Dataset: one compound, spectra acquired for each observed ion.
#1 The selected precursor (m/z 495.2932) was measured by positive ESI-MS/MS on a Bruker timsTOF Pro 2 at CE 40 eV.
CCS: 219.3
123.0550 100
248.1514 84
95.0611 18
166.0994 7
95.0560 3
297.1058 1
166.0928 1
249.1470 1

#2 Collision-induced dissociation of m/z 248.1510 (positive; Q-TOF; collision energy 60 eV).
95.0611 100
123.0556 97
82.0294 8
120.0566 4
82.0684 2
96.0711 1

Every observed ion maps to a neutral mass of 247.1430 from 495.2932 as [2M+H]+; 247.1437 from 248.1510 as [M+H]+.
{"formula": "C12H17N5O", "fragments": "from the [M+H]+ precursor, 123.0556 C6H7N2O+; 120.0566 C6H6N3+; 95.0611 C5H7N2+", "smiles": "Cc1c(C(=O)N(C)Cc2cnn(C)c2)cnn1C"}
